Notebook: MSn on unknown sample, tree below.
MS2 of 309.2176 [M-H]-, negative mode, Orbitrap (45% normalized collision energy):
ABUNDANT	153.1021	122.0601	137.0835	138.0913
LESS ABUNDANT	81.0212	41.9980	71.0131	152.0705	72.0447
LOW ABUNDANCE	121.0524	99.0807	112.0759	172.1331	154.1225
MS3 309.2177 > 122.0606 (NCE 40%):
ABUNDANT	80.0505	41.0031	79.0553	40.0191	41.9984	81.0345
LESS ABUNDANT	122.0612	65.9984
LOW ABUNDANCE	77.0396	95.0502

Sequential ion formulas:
C17H29N2O3- -(C10H21NO2)-> C7H8NO-
Predicted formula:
C17H30N2O3
SMILES:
CCCCCC(O)CCC(=O)NNC1=CC(=O)CC(C)(C)C1
